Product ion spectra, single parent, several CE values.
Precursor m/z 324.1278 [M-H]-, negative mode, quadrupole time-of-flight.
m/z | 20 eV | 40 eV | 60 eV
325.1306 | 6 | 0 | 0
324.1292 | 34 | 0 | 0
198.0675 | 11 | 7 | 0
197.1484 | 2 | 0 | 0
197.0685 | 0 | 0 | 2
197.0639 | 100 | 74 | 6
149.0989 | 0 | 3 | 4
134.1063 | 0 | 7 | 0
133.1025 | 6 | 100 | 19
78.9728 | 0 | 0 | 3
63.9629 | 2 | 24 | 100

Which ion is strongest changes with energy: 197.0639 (C10H13O2S-) at the low end, 63.9629 (O2S-) at the high end.
Formula	C16H23NO4S
Smiles	Cc1cc(C)c(C)c(S(=O)(=O)N2CCCCC2C(=O)O)c1C
